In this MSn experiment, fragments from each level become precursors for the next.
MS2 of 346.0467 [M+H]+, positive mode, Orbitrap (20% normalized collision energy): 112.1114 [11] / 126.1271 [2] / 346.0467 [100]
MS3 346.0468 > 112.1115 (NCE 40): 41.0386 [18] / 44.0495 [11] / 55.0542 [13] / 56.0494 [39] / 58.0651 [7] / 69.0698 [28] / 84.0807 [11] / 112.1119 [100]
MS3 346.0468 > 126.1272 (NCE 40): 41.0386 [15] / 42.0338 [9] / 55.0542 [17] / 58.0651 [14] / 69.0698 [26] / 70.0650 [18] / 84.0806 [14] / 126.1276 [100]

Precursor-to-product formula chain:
C14H21BrNO2S+ -(C7H7BrO2S)-> C7H14N+
C14H21BrNO2S+ -(C6H5BrO2S)-> C8H16N+
Formula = C14H20BrNO2S
Name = 4-bromophenyl 2-(1-piperidinyl)propyl sulfone
Smiles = CC(CS(=O)(=O)c1ccc(Br)cc1)N1CCCCC1
